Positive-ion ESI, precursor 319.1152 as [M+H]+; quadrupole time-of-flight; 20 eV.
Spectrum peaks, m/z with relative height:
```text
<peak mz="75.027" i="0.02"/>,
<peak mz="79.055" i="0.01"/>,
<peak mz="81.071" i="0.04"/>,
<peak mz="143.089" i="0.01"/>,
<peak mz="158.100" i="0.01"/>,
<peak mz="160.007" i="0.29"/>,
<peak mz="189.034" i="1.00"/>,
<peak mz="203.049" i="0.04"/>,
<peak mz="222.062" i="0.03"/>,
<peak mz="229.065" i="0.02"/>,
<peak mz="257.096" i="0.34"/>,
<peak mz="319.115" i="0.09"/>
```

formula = C13H22N2O3S2
smiles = CCSC1CCCCN(S(=O)(=O)c2c(C)noc2C)C1
name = 1-[(3,5-dimethyl-1,2-oxazol-4-yl)sulfonyl]-3-(ethylsulfanyl)azepane
